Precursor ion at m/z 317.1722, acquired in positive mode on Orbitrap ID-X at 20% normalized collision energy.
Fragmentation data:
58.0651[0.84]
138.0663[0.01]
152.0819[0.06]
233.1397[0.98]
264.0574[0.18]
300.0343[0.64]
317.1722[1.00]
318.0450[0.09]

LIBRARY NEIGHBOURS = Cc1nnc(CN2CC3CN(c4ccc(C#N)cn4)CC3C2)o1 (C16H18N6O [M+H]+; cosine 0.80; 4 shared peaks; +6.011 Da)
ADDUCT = [M+H]+
NEUTRAL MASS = 316.1648
CANDIDATE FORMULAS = C15H20N6O2 (+0.5 ppm), C10H21ClN10 (+3.2 ppm), C14H24N2O6 (+4.7 ppm), C13H25N4O3P (-4.8 ppm); 15 CHNOPSFCl formulas within 5 ppm
FORMULA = C15H20N6O2
SMILES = COc1ccnc(N2CC3CN(Cc4nc(C)no4)CC3C2)n1
